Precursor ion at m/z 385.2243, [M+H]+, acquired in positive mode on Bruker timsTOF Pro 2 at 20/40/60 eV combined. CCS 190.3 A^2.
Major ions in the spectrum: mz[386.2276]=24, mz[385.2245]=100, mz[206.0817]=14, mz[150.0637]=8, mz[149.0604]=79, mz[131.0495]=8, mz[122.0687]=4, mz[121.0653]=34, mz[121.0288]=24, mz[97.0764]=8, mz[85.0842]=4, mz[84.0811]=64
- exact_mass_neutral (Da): 384.2161
- What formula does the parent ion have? C21H29N4O3+
- Top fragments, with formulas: 149.0604 C9H9O2+, 121.0653 C8H9O+, 84.0811 C5H10N+
- What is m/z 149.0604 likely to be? C9H9O2+
- Which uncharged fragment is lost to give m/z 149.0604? C12H20N4O
- What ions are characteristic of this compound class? 84.0811 = tetrahydropyridinium (piperidine type)
- Chemical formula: C21H28N4O3
- Ring/double-bond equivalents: 10
- What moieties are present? amide; benzene ring; piperidine; imidazole
- Compound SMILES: CCOc1ccccc1C(=O)NCC(=O)N1CCCC(n2ccnc2CC)C1
- Compound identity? 2-ethoxy-N-{2-[3-(2-ethyl-1H-imidazol-1-yl)piperidin-1-yl]-2-oxoethyl}benzamide
